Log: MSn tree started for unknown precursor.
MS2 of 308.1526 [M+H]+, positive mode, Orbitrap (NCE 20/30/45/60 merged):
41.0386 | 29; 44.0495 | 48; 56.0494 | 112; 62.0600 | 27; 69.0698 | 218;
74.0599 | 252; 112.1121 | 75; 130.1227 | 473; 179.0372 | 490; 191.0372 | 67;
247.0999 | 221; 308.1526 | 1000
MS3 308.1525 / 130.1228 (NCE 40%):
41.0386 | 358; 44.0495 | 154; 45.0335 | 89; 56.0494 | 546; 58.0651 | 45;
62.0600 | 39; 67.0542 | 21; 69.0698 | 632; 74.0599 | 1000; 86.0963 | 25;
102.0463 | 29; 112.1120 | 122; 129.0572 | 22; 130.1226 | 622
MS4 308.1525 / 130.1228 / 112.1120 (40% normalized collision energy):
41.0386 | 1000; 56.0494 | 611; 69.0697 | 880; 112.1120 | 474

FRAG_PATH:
C16H23ClN3O+, minus C9H7ClN2 gives C7H16NO+, minus H2O gives C7H14N+
Based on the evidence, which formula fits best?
C16H22ClN3O
Report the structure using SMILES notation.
c1(Cl)ccc2c(NC(C)CCCNCCO)ccnc2c1
Annotated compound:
Cletoquine
